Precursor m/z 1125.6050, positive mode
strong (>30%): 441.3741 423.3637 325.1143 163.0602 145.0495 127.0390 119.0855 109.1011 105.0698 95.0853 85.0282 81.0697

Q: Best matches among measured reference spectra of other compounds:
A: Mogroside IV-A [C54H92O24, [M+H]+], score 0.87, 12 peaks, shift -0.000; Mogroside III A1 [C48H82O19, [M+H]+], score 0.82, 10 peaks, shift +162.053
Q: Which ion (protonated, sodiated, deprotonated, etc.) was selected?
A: [M+H]+
Q: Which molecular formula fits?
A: C54H92O24
Q: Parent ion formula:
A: C54H93O24+
Q: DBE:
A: 9
Q: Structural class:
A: Steroids and steroid derivatives / Steroidal glycosides
Q: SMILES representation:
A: CC(CCC(OC1OC(CO)C(O)C(O)C1OC1OC(CO)C(O)C(O)C1O)C(C)(C)O)C1CCC2(C)C3CC=C4C(CCC(OC5OC(COC6OC(CO)C(O)C(O)C6O)C(O)C(O)C5O)C4(C)C)C3(C)C(O)CC12C
Q: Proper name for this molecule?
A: Mogroside IV
Q: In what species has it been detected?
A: Siraitia grosvenorii, Siraitia siamensis
Q: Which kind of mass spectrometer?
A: Orbitrap ID-X
Q: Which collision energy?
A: NCE 15/20/60 merged
